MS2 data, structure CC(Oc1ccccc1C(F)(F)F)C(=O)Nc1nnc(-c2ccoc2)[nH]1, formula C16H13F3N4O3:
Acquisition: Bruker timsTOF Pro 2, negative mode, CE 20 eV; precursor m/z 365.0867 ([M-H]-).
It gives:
strong (>30%): 203.058 365.087
medium (5-30%): 161.022 293.066
weak (<5%): 149.047 273.060
CCS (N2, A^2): 183.4
